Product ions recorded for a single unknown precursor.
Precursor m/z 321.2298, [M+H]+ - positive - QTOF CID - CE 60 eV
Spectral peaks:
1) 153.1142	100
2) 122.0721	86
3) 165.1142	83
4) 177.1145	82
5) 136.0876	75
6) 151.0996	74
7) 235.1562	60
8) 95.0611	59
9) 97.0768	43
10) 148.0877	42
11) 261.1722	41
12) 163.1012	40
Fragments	177.1145 C9H13N4+, 165.1142 C8H13N4+, 153.1142 C7H13N4+, 136.0876 C7H10N3+, 122.0721 C6H8N3+
Formula	C17H28N4O2
Smiles	Cc1cnc(N(C)CC2CCCO2)nc1N(C)CC1CCCO1
